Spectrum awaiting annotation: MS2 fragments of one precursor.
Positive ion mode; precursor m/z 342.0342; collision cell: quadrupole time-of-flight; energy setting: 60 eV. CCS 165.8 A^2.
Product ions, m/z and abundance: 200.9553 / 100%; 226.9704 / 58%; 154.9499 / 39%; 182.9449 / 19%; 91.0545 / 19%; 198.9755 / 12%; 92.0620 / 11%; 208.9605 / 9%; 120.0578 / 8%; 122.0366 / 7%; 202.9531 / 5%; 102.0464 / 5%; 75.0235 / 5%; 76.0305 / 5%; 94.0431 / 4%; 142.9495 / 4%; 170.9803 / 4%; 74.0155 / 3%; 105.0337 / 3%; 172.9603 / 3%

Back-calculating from [M+H]+, 342.0342 - 1.0073 yields a neutral mass of 341.0269 Da.
Elemental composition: C14H16BrNO4, +1.9 ppm, RDBE 7.
Fragment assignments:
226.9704 C9H8BrO2+, loss of C5H9NO2
200.9553 C7H6BrO2+, loss of C7H11NO2
182.9449 C7H4BrO+, loss of C7H13NO3
154.9499 C6H4Br+, loss of C8H13NO4
91.0545 C7H7+, loss of C7H10BrNO4; benzyl/tropylium
Structure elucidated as Brc1cc2c(cc1CN1CCC(C(=O)O)C1)OCCO2; its formula is C14H16BrNO4.
